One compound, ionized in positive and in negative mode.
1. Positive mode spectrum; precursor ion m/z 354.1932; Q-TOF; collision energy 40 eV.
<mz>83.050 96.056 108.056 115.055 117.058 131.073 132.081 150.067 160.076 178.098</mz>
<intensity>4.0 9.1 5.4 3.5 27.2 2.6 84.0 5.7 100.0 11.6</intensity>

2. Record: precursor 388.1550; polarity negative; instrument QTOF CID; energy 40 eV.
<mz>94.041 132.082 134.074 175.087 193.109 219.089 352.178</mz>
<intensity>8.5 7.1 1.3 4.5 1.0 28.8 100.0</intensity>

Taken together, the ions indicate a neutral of 353.1859 from 354.1932 as [M+H]+; 353.1856 from 388.1550 as [M+Cl]-.
Chemical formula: C19H23N5O2
Formula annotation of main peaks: from the [M+H]+ precursor, 178.098 C9H12N3O+, 160.076 C10H10NO+, 132.081 C9H10N+, 117.058 C8H7N+, 96.056 C4H6N3+
Name: 6-cyclopropyl-2-methyl-N-[(3S,4S)-3-[(pyrimidin-4-yl)amino]oxan-4-yl]pyridine-3-carboxamide
Tentative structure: Cc1nc(C2CC2)ccc1C(=O)NC1CCOCC1Nc1ccncn1
